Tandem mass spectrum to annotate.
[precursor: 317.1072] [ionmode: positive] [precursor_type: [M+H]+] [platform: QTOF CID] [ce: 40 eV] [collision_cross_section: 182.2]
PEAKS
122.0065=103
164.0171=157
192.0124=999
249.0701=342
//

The [M+H]+ assignment implies a neutral mass of 317.1072 - 1.0073 = 316.0999 Da.
Elemental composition C15H16N4O2S (+1.7 ppm, RDBE 10), picked from 61 formulas within 10 ppm.
Fragment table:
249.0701 C12H13N2O2S+, loss of C3H4N2
192.0124 C9H6NO2S+, loss of C6H11N3
164.0171 C8H6NOS+, loss of C7H11N3O
122.0065 C6H4NS+, loss of C9H13N3O2
Here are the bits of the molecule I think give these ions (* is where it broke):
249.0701 *CC(C)NC(=O)c1ccc2c(c1)NC(=O)CS2
192.0124 *C(=O)c1ccc2c(c1)NC(=O)CS2
164.0171 *c1ccc2c(c1)NC(=O)CS2
The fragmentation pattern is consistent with CC(Cn1ccnc1)NC(=O)c1ccc2c(c1)NC(=O)CS2, formula C15H16N4O2S.
